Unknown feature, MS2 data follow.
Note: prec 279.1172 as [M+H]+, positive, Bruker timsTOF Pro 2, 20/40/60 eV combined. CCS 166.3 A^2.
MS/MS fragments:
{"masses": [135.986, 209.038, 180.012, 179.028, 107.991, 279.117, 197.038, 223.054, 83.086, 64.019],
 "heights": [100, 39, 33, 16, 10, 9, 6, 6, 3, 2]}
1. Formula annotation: C14H18N2O2S
2. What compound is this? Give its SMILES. CC(C)(C)C1CN(C(=O)c2cscc2C#N)CCO1
